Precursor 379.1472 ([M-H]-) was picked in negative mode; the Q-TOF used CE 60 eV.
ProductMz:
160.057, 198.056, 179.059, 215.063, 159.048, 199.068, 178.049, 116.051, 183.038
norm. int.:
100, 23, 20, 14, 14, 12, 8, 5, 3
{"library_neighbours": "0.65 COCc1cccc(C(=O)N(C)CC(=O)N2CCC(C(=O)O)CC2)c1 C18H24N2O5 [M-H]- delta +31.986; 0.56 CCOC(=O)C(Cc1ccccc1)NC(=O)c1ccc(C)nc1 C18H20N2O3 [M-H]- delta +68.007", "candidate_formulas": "C17H24F4N2OS (-0.2 ppm), C22H21FN2O3 (+2.3 ppm), C14H22F6N2O3 (+2.7 ppm), C15H24N8S2 (-5.4 ppm), C19H22F6O (-7.9 ppm); 104 CHNOPSFCl formulas within 10 ppm", "formula": "C22H21FN2O3", "fragments": "215.063 C12H8FN2O-, 199.068 C12H8FN2-, 160.057 C10H7FN-", "name": "ethyl 2-[(7-fluoro-2-methylquinolin-4-yl)formamido]-3-phenylpropanoate", "smiles": "O(CC)C(=O)C(Cc1ccccc1)NC(=O)c1cc(C)nc2cc(F)ccc12"}
